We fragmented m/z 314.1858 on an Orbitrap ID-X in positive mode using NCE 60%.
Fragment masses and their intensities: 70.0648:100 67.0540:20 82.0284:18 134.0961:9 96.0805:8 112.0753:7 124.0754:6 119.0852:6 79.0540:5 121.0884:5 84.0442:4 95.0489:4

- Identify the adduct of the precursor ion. [M+H]+
- Neutral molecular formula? C18H23N3O2
- Functional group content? urea; benzene ring; pyrrolidine
- Assigned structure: c1(C)cc(C)cc(C)c1NC(=O)N1CCCC1c1cc(C)no1
